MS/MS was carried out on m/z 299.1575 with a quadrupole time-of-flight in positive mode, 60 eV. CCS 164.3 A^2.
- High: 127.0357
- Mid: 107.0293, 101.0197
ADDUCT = [M+H]+
CANDIDATE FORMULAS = C12H21F3N2O3 (-0.7 ppm), C15H20F2N2O2 (+3.2 ppm), C12H27ClN2O2S (+6.9 ppm), C8H17F3N8O (+8.3 ppm); 26 CHNOPSFCl formulas within 10 ppm
FORMULA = C15H20F2N2O2
PRECURSOR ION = C15H21F2N2O2+
GROUPS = amide, methoxy, tertiary amine, benzene ring, pyrrolidine, aryl fluoride
SMILES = Fc1ccc(F)cc1CN1CCCC1(COC)C(=O)NC
